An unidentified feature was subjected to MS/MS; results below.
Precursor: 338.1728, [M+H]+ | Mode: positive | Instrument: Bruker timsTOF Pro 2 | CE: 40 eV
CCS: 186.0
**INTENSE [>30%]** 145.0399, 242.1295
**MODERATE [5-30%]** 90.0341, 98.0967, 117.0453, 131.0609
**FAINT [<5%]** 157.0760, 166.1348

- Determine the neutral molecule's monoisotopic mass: 337.1651
- Elemental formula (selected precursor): C17H20N7O+
- What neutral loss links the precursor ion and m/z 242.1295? C3H4N4
- Molecular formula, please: C17H19N7O
- Total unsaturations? 12
- Which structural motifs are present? amide; benzene ring; piperidine; pyrazole
- Library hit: 2-[(1H-pyrazol-1-yl)methyl]-1-[4-(1H-1,2,3,4-tetrazol-1-yl)benzoyl]piperidine
- Report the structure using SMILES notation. O=C(c1ccc(-n2cnnn2)cc1)N1CCCCC1Cn1cccn1
